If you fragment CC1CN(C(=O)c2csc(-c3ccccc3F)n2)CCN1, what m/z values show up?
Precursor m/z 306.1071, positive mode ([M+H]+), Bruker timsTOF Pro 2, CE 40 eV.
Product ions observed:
up to 5%: [224.0184 [C13H6NOS+]]
5 to 30%: [134.0409,178.0127 [C9H5FNS+],249.0500 [C12H10FN2OS+]]
over 30%: [205.0240 [C10H6FN2S+],206.0078 [C10H5FNOS+]]
Ion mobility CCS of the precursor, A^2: 167.1
